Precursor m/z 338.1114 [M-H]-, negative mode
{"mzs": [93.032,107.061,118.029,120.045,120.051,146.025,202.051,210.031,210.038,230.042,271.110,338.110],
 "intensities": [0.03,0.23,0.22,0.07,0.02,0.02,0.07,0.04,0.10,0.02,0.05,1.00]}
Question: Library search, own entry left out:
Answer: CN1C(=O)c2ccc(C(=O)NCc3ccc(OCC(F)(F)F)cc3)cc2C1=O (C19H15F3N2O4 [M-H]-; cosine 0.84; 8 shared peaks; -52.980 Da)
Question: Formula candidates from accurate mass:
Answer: C12H23FN3O3PS (+1.5 ppm), C16H16F3N3O2 (-2.3 ppm), C12H26N3O2PS2 (-5.1 ppm), C14H24ClFNO3P (+6.0 ppm), C14H18FN5O2S (+6.3 ppm); 63 CHNOPSFCl formulas within 10 ppm
Question: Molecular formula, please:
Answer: C16H16F3N3O2
Question: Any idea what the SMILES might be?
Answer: Cc1ncc(C(=O)NCc2ccc(OCC(F)(F)F)cc2)c(C)n1
Question: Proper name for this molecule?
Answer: 2,4-dimethyl-N-{[4-(2,2,2-trifluoroethoxy)phenyl]methyl}pyrimidine-5-carboxamide
Question: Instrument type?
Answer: Bruker timsTOF Pro 2
Question: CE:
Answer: stepped 20/40/60 eV
Question: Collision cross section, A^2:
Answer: 204.8
